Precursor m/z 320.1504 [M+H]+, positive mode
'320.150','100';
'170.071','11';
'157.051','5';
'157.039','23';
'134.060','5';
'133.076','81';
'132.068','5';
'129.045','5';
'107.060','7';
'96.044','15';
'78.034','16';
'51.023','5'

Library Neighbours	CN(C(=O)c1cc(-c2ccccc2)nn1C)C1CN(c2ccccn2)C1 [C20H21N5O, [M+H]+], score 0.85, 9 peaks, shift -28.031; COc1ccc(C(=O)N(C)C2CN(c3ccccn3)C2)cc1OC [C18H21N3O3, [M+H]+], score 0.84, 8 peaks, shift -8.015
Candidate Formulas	C18H17N5O (-0.6 ppm), C10H19ClFN9 (-1.5 ppm), C15H23F2NO2S (+4.3 ppm); 17 CHNOPSFCl formulas within 5 ppm
Formula	C18H17N5O
Fragments	157.039 C9H5N2O+; 133.076 C8H9N2+; 78.034 C5H4N+
Smiles	CN(C(=O)c1ccc2nccnc2c1)C1CN(c2ccccn2)C1
Instrument	Orbitrap ID-X, MSn scans merged into one pseudo-MS2
Collision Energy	NCE 20/40/45/60 merged
